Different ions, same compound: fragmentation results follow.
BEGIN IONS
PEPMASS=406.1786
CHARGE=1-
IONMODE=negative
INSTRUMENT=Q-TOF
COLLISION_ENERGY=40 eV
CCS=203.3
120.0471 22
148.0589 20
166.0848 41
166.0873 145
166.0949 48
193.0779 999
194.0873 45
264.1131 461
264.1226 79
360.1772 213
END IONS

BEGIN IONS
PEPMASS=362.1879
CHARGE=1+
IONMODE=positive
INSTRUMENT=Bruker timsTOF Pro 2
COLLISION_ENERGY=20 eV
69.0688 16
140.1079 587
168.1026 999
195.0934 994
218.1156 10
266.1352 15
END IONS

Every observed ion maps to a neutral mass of 361.1804 from 406.1786 as [M+HCOO]-; 361.1806 from 362.1879 as [M+H]+.
{"formula": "C19H24FN3O3", "fragments": "from the [M+H]+ precursor, 195.0934 C10H12FN2O+, 140.1079 C8H14NO+", "name": "2-(cyclopentylformamido)-N-[4-fluoro-3-(2-oxopyrrolidin-1-yl)phenyl]propanamide", "smiles": "CC(NC(=O)C1CCCC1)C(=O)Nc1ccc(F)c(N2CCCC2=O)c1"}
